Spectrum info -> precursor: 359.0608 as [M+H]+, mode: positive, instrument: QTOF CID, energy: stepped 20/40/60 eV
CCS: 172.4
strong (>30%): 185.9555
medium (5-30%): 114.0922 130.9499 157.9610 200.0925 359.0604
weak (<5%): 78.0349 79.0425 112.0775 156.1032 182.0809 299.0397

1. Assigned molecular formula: C14H19BrN2O4
2. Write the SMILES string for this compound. Cn1cc(Br)cc1C(=O)N(CCC(=O)O)CC1CCCO1
